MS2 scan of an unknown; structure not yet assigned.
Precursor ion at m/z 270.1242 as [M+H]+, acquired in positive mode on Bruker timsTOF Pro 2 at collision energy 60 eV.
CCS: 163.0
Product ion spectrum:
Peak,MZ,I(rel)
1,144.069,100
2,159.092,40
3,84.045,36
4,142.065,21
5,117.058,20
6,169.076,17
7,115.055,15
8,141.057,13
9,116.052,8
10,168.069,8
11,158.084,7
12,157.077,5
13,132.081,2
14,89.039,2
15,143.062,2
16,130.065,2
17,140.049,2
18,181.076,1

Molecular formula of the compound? C15H15N3O2. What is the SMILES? Cc1cc(NC(=O)C2CCC(=O)N2)c2ncccc2c1.
